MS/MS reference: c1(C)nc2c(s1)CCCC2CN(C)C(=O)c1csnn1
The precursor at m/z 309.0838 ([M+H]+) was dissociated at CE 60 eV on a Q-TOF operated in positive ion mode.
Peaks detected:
mz: [79.054,81.070,84.974,91.055,97.011,125.042,126.038,166.069]
int: [19.9,26.2,54.7,100.0,48.3,28.4,26.1,20.7]
annotation: ["C6H7+","C6H9+",null,null,"C5H5S+","C7H9S+","C6H8NS+","C9H12NS+"]
